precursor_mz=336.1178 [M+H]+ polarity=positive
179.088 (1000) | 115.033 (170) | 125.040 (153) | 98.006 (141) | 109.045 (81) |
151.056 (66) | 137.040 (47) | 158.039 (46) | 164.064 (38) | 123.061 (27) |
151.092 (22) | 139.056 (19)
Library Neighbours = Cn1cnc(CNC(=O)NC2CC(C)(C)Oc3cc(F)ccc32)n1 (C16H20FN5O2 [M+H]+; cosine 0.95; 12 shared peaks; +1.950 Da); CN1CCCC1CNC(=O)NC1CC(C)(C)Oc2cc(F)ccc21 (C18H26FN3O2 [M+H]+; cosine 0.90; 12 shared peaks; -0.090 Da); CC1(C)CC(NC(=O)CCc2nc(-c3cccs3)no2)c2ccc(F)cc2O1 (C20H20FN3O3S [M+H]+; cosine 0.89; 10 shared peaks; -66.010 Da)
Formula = C16H18FN3O2S
Precursor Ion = C16H19FN3O2S+
Fragments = 179.088 C11H12FO+, 125.040 C7H6FO+, 115.033 C4H7N2S+, 109.045 C7H6F+, 98.006 C4H4NS+
Smiles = n1cscc1CNC(=O)NC1CC(C)(C)Oc2cc(F)ccc21
Instrument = Bruker timsTOF Pro 2
Collision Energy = stepped 20/40/60 eV
Ccs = 176.7
